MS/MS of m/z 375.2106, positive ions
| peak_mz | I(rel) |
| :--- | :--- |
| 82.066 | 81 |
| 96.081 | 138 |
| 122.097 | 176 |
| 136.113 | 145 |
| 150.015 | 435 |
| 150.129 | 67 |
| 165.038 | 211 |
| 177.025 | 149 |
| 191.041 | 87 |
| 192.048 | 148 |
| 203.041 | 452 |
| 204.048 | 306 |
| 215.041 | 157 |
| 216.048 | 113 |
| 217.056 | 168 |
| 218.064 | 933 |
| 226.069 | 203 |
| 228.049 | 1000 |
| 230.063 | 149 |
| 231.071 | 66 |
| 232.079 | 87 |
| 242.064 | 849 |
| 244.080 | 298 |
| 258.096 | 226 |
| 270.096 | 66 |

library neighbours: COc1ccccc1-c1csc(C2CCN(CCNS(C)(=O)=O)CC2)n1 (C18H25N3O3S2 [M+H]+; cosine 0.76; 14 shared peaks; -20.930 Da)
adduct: [M+H]+
candidate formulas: C21H30N2O2S (+1.4 ppm), C15H30ClF3N4O (-7.2 ppm), C18H34N2O2S2 (-7.6 ppm), C18H26N6O3 (-8.9 ppm); 65 CHNOPSFCl formulas within 10 ppm
formula: C21H30N2O2S
smiles: CCC(O)(CC)CN1CCC(c2nc(-c3ccccc3OC)cs2)CC1
instrument: Bruker timsTOF Pro 2
collision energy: 60 eV
ccs: 183.3
